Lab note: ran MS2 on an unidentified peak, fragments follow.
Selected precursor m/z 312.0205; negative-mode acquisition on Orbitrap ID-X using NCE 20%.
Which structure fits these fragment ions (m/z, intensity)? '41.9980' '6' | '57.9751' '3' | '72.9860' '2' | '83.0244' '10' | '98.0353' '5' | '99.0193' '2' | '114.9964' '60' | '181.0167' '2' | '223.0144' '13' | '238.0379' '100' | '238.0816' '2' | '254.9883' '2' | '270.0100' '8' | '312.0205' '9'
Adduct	[M-H]-
Formula	C12H12ClN3O3S
Smiles	COc1ccc(NC(=O)CSc2nnc(C)o2)cc1Cl
Name	N-(3-chloro-4-methoxyphenyl)-2-[(5-methyl-1,3,4-oxadiazol-2-yl)sulfanyl]acetamide
